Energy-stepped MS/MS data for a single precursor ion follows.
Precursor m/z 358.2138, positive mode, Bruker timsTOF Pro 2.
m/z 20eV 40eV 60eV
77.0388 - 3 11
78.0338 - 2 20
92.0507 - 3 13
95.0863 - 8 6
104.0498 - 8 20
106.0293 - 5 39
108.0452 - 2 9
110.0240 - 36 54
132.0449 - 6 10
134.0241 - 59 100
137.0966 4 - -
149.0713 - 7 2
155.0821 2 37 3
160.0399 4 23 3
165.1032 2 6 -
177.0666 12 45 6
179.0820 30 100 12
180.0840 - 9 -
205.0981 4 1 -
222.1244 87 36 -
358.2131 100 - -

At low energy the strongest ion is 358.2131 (C20H28N3O3+), but at high energy 134.0241 (C7H4NO2+) outgrows it.
ADDUCT	[M+H]+
FRAGMENTS	222.1244 C11H16N3O2+, 179.0820 C9H11N2O2+, 177.0666 C9H9N2O2+, 160.0399 C9H6NO2+, 155.0821 C7H11N2O2+, 134.0241 C7H4NO2+, 132.0449 C8H6NO+, 110.0240 C5H4NO2+
FORMULA	C20H27N3O3
SMILES	C1C2CC(C2c2ocnc2C(=O)N(C)C)N1C(=O)CC(C1CC1)C1CC1
NAME	5-[2-(3,3-dicyclopropylpropanoyl)-2-azabicyclo[2.1.1]hexan-5-yl]-N,N-dimethyl-1,3-oxazole-4-carboxamide
